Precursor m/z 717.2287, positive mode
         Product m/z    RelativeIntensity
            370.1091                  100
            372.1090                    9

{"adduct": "[2M+Na]+", "formula": "C18H21NO4S", "instrument": "Bruker timsTOF Pro 2", "collision_energy": "20/40/60 eV combined", "ccs": "257.4"}
